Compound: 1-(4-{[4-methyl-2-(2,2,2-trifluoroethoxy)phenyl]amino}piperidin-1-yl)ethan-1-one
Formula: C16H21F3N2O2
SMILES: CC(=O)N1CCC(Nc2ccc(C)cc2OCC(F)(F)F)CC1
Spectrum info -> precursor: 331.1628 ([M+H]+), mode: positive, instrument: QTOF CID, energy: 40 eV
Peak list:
abundant [>30%]	84.0809 [C5H10N+]
less abundant [5-30%]	126.0918 [C7H12NO+] 218.0797 [C10H11F3NO+] 72.0444 [C3H6NO+]
low abundance [<5%]	206.0790 [C9H11F3NO+] 123.0681 [C7H9NO+] 134.0599 [C8H8NO+]
Collision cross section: 170.4
